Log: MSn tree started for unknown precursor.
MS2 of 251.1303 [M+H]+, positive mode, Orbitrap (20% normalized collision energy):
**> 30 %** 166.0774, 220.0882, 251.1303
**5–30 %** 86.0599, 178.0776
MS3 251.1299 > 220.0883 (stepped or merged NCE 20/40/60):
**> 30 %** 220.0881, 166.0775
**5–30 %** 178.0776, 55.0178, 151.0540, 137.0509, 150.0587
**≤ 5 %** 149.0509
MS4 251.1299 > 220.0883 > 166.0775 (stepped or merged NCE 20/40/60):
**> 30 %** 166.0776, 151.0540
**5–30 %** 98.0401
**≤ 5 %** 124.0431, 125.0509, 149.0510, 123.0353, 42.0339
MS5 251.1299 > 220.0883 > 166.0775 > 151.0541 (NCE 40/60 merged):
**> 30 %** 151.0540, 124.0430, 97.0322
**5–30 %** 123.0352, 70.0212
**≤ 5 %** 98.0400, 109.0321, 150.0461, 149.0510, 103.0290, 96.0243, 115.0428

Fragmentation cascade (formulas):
C12H16FN4O+ -(CH5N)-> C11H11FN3O+ -(C3H2O)-> C8H9FN3+ -(CH3)-> C7H6FN3+
Formula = C12H15FN4O
Smiles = CNC(=O)CCNc1nc2ccc(F)cc2n1C
